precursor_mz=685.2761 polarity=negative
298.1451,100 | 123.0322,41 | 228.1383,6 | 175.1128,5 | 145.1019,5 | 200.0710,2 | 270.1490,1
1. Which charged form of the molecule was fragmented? [2M-H]-
2. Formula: C19H21NO5
3. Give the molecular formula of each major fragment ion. 298.1451 C18H20NO3-; 228.1383 C15H18NO-; 175.1128 C12H15O-; 145.1019 C11H13-; 123.0322 C6H5NO2-
4. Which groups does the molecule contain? carboxylic acid, amide, benzene ring, furan
5. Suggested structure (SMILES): Cc1ccccc1C1(CNC(=O)c2ccc(C(=O)O)o2)CCOCC1
6. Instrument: Bruker timsTOF Pro 2
7. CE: 60 eV
8. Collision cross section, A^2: 271.6
